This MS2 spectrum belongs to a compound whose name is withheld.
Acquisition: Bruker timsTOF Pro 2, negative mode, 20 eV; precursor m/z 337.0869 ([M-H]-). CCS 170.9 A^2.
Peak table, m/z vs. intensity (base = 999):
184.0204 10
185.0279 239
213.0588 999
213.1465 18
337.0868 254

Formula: C15H18N2O5S
Smiles: CCOc1ccc(S(=O)(=O)C(C)C(=O)Nc2cc(C)no2)cc1
Name: 2-(4-ethoxybenzenesulfonyl)-N-(3-methyl-1,2-oxazol-5-yl)propanamide
